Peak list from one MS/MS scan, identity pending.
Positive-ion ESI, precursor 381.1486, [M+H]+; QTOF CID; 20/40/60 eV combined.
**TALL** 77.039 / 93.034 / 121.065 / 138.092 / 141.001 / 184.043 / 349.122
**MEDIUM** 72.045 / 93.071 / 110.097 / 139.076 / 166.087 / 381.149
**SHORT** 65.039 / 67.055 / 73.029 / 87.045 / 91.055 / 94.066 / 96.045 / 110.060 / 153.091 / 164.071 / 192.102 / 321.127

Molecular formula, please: C18H24N2O5S
Compound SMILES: c1(S(=O)(=O)NC(C)C(=O)NC2C3CCC(C3)C2C(=O)OC)ccccc1
